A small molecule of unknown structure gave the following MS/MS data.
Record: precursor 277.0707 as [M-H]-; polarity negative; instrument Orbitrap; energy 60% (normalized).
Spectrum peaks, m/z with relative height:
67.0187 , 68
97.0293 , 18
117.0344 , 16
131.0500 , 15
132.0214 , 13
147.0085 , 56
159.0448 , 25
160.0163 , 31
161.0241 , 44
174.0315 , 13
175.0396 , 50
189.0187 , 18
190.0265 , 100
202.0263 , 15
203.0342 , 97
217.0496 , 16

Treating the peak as [M-H]- leaves a neutral of 277.0707 + 1.0073 = 278.0780 Da.
5 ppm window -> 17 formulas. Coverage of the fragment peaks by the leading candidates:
C8H15N4O5P -0.1 ppm, 86%
C6H17F2N4O2PS +0.7 ppm, 100%
C12H16F2O3S -3.0 ppm, 65%
C14H14O6 -3.8 ppm, 100%
Tied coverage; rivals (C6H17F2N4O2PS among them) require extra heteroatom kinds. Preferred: C14H14O6, -3.8 ppm, RDBE 8.
Taking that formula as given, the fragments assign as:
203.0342 C11H7O4-, loss of C3H6O2 (methyl acetate or propionic acid)
190.0265 C10H6O4-, loss of C4H7O2
175.0396 C10H7O3-, loss of C4H6O3
161.0241 C9H5O3-, loss of C5H8O3
160.0163 C9H4O3-, loss of C5H9O3
Interpreted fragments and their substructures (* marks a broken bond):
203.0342 *c1cc(=O)c2c(OC)cc(OC)cc2o1
The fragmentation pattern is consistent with COc1cc(OC)c2c(=O)cc(CCC(=O)O)oc2c1, formula C14H14O6.
